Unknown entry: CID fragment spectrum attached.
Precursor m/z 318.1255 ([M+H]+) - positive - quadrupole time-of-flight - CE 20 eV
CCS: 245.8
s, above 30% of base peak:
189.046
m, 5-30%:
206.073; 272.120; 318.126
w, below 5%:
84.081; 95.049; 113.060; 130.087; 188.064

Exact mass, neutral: 317.1176
Which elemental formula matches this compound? C16H16FN3O3
Which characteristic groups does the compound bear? carboxylic acid, amide, benzene ring, pyrazole, aryl fluoride
Structure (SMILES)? CC(NC(=O)c1ccc(-n2cccn2)c(F)c1)(C(=O)O)C1CC1
